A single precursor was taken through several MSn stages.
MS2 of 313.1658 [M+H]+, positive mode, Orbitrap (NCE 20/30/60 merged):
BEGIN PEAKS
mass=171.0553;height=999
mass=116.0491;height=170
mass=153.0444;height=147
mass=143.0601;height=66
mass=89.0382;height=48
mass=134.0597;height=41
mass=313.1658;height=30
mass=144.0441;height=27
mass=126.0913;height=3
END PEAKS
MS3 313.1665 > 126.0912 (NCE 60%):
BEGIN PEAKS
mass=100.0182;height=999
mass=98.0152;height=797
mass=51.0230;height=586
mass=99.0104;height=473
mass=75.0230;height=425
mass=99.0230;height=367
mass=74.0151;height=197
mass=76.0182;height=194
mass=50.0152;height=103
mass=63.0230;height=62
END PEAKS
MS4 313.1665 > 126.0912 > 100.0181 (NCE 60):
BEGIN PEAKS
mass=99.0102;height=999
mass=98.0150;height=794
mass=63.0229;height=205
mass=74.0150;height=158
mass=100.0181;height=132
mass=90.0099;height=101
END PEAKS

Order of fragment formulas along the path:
C17H21N4O2+ -(C10H9N3O)-> C7H12NO+ -(H10O)-> C7H2N+
Molecular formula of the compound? C17H20N4O2. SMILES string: CC(=O)N1CCC(NC(=O)c2ccccc2-c2cn[nH]c2)CC1. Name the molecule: N-(1-acetylpiperidin-4-yl)-2-(1H-pyrazol-4-yl)benzamide.
